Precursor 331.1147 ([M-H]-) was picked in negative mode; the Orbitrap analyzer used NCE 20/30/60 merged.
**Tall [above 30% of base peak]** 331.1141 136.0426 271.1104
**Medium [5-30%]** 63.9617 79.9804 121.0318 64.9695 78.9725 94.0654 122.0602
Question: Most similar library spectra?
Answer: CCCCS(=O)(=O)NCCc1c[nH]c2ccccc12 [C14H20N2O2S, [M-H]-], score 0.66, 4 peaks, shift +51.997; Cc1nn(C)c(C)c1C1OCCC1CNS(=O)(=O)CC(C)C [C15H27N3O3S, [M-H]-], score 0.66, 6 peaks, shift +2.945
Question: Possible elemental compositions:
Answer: C14H19ClF2N4O (+1.3 ppm), C14H24N2O3S2 (-2.6 ppm), C12H15F3N6O2 (+3.4 ppm), C12H24ClF2N2O2P (-3.7 ppm), C14H21F5OS (-4.1 ppm); 36 CHNOPSFCl formulas within 5 ppm
Question: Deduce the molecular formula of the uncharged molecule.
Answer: C14H24N2O3S2
Question: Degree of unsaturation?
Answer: 4
Question: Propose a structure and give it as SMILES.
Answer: CC(C)CS(=O)(=O)NCC(c1ccoc1)N1CCSCC1
